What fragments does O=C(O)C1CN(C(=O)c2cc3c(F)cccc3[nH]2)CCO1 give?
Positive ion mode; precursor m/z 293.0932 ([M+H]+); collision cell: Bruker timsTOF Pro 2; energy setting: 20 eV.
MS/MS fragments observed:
tall (over 30%): m/z 162.036
medium (5 to 30%): m/z 86.060 130.050 132.066 247.089 293.094
short (up to 5%): m/z 158.046
